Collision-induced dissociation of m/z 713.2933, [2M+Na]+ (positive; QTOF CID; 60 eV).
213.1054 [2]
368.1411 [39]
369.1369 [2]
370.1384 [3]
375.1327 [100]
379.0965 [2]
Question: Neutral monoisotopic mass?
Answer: 345.1511
Question: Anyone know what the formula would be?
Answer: C18H23N3O2S
Question: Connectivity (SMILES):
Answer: CCCc1c(C(=O)NCC2(O)CCSC2)cnn1-c1ccccc1
